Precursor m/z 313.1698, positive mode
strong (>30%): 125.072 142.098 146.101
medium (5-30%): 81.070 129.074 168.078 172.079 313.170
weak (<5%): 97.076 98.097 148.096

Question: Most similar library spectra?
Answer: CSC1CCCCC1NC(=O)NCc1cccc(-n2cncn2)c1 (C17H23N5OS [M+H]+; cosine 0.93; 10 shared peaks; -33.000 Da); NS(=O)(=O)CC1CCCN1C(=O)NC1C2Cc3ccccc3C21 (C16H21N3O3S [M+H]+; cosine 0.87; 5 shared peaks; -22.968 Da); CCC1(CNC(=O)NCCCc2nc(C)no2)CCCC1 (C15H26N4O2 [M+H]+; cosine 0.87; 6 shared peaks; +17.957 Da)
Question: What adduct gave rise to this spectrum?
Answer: [M+H]+
Question: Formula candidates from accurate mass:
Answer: C14H24N4O2S (+1.7 ppm), C9H19F3N8O (-2.8 ppm), C16H22F2N2O2 (-7.7 ppm), C17H26FO2P (-9.4 ppm), C12H23F3N4S (+9.5 ppm); 29 CHNOPSFCl formulas within 10 ppm
Question: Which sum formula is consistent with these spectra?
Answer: C14H24N4O2S
Question: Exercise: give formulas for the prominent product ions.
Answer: 172.079 C8H14NOS+; 168.078 C7H10N3O2+; 146.101 C7H16NS+; 142.098 C6H12N3O+; 129.074 C7H13S+; 125.072 C6H9N2O+; 98.097 C6H12N+; 81.070 C6H9+
Question: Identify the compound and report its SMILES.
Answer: CSC1CCCCC1NC(=O)NCCCc1nc(C)no1
Question: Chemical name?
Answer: 3-[3-(3-methyl-1,2,4-oxadiazol-5-yl)propyl]-1-[2-(methylsulfanyl)cyclohexyl]urea
Question: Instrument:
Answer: Bruker timsTOF Pro 2
Question: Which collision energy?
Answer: 20 eV
Question: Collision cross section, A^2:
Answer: 176.4
